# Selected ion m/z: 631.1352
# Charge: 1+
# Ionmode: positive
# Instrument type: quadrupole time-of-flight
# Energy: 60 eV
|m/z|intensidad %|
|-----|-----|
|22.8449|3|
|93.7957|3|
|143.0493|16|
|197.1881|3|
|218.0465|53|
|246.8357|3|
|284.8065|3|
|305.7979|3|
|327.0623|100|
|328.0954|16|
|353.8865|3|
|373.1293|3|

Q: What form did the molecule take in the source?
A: [2M+Na]+
Q: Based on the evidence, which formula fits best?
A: C14H13ClN4O2
Q: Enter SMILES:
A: CCn1c(NC(=O)Cc2ccon2)nc2cc(Cl)ccc21
